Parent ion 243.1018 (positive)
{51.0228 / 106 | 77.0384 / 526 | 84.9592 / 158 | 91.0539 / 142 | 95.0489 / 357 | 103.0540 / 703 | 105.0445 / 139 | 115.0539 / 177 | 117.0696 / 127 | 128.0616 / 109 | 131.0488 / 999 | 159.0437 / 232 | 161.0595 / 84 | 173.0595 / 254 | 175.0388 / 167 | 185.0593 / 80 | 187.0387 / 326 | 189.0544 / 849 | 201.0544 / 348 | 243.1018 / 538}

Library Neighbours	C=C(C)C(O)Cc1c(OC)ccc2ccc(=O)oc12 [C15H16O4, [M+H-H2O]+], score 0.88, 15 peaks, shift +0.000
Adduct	[M+H-H2O]+
Neutral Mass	260.1049
Formula	C15H16O4
Precursor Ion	C15H15O3+
Class	Phenylpropanoids and polyketides > Coumarins and derivatives
Np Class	Shikimates and Phenylpropanoids > Coumarins > Simple coumarins
Name	Meranzin
Smiles	COc1ccc2ccc(=O)oc2c1CC1OC1(C)C
Reported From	Murraya gleniei, Murraya paniculata and 3 more
Instrument	Orbitrap ID-X, MSn scans merged into one pseudo-MS2
Collision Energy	stepped or merged NCE 20/30/40/60
